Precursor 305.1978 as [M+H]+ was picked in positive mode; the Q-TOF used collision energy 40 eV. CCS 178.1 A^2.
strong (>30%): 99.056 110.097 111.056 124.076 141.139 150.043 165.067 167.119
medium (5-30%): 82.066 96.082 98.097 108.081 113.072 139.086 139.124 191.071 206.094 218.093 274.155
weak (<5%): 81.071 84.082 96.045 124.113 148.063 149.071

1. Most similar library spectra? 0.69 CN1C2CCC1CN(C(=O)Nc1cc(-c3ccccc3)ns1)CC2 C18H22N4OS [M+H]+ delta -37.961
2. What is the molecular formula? C16H24N4O2
3. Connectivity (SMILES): COc1ncc(C)cc1NC(=O)N1CCCC2CN(C)CC21
4. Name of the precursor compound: (4aS,7aS)-N-(2-methoxy-5-methylpyridin-3-yl)-6-methyl-octahydro-1H-pyrrolo[3,4-b]pyridine-1-carboxamide
